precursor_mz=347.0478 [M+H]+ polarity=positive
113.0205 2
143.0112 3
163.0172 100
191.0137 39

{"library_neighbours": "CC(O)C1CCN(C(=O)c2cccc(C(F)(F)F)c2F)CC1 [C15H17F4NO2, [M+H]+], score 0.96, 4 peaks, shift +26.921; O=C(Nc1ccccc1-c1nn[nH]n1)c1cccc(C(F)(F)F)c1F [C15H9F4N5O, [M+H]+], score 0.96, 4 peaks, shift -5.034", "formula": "C14H10F4N2O2S", "fragments": "163.0172 C7H3F4+", "groups": "amide, benzene ring, thiazole, trifluoromethyl, aryl fluoride", "name": "4-fluoro-N-{4H,6H,7H-pyrano[4,3-d][1,3]thiazol-2-yl}-3-(trifluoromethyl)benzamide", "smiles": "O=C(Nc1nc2c(s1)COCC2)c1ccc(F)c(C(F)(F)F)c1", "instrument": "Bruker timsTOF Pro 2", "collision_energy": "60 eV", "ccs": "176.1"}
